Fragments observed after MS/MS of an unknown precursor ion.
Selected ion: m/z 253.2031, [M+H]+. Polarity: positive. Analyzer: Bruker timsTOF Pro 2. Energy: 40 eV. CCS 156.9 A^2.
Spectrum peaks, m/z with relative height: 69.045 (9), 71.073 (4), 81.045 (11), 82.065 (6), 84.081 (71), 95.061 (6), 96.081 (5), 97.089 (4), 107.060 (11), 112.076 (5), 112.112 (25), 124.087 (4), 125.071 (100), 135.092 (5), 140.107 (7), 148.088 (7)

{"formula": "C13H24N4O", "smiles": "CN(C)CC1(NCC(O)Cn2cccn2)CCC1"}
